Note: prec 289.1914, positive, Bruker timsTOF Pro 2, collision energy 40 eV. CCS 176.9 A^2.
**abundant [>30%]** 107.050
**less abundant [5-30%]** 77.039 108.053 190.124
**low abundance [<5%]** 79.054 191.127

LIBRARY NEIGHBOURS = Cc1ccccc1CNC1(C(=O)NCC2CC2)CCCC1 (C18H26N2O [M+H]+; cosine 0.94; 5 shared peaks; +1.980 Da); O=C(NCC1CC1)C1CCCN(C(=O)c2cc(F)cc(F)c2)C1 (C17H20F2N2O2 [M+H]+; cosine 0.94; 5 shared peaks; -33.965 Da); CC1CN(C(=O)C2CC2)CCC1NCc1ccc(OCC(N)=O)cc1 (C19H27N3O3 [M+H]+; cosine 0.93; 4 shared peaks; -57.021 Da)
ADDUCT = [M+H]+
CANDIDATE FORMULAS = C17H24N2O2 (+1.2 ppm), C14H25FN2O3 (-2.8 ppm), C15H29O3P (-4.5 ppm), C10H21FN8O (+6.6 ppm); 10 CHNOPSFCl formulas within 10 ppm
FORMULA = C17H24N2O2
SMILES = O=C(NCC1CC1)C1(NCc2cccc(O)c2)CCCC1
